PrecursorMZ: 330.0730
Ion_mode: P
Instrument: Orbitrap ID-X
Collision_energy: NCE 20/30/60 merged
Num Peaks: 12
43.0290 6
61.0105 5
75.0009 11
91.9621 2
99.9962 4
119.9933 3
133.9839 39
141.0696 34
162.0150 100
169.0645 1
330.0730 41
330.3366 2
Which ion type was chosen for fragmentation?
[M+H]+
Deduce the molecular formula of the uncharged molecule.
C16H15N3OS2
Resolved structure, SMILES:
CCSc1nnc(NC(=O)Cc2cccc3ccccc23)s1
